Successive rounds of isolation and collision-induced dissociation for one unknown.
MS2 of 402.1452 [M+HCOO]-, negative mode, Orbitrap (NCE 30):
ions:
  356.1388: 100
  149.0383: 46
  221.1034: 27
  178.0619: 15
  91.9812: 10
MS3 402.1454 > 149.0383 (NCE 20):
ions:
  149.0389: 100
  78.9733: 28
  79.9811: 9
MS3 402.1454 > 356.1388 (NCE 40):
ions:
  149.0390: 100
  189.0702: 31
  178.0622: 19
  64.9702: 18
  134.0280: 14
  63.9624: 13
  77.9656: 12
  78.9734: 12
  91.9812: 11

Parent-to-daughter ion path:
C15H24N5O6S- -(C11H15N3O4)-> C4H9N2O2S-
C15H24N5O6S- -(CH2O2)-> C14H22N5O4S-
Which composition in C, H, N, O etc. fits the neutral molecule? C14H23N5O4S
Structure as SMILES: Cn1c(N2CCC(NS(=O)(=O)N3CCCC3)C2)cc(=O)n(C)c1=O
